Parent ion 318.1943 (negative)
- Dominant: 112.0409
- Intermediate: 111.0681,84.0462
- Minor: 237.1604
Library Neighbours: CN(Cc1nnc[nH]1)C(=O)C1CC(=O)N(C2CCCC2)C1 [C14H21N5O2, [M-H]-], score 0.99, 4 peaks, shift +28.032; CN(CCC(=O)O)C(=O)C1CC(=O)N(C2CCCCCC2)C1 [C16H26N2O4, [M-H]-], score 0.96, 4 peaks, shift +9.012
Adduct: [M-H]-
Formula: C16H25N5O2
Smiles: CC1CCC(N2CC(C(=O)N(C)Cc3nnc[nH]3)CC2=O)CC1
Instrument: Bruker timsTOF Pro 2
Collision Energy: 40 eV
Ccs: 180.5
